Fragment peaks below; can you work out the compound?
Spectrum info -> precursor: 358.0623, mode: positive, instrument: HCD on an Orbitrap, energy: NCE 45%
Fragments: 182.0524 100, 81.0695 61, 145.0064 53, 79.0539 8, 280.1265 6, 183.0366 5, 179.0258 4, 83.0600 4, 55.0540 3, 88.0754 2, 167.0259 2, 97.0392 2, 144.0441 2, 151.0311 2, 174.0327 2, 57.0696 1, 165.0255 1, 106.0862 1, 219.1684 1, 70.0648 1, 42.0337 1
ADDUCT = [M+H]+
NEUTRAL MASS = 357.0550
PRECURSOR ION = C14H17ClN3O4S+
FRAGMENTS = 179.0258 C10H8ClO+, 145.0064 C4H5N2O2S+, 79.0539 C6H7+
FORMULA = C14H16ClN3O4S
RDBE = 8
GROUPS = carboxylic acid; sulfonamide; benzene ring; pyrazole; aryl chloride
SMILES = Cn1cc(S(=O)(=O)NCC(Cc2cccc(Cl)c2)C(=O)O)cn1
